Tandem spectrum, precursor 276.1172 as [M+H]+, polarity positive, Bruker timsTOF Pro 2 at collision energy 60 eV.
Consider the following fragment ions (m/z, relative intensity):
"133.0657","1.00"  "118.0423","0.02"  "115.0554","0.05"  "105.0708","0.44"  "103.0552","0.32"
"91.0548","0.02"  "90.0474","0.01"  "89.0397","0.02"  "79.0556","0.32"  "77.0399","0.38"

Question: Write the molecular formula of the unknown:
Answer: C14H17N3OS
Question: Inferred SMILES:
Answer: CC(C)c1nnc(NCc2ccc3c(c2)CCO3)s1
